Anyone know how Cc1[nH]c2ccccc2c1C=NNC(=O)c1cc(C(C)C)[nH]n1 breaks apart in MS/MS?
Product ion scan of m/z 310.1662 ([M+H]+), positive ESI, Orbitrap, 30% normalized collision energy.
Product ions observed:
# m/z (Th), INTENSITY, Annotation
130.065, 3, C9H8N+
132.081, 2, C9H10N+
137.071, 5, C7H9N2O+
154.097, 7, C7H12N3O+
155.081, 40, 
157.076, 100, C10H9N2+
174.103, 13, C10H12N3+
179.093, 4, C8H11N4O+
310.167, 13, C17H20N5O+
